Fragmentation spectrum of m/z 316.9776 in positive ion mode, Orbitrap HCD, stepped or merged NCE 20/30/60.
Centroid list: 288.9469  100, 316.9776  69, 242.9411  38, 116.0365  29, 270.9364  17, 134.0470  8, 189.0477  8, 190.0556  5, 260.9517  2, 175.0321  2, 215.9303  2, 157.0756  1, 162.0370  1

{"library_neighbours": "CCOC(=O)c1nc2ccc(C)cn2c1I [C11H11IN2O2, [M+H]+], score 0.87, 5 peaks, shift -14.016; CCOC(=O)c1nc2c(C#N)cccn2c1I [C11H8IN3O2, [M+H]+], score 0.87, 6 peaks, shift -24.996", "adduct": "[M+H]+", "formula": "C10H9IN2O2", "precursor_ion": "C10H10IN2O2+", "rdbe": "7", "smiles": "CCOC(=O)c1cccn2c(I)cnc12"}
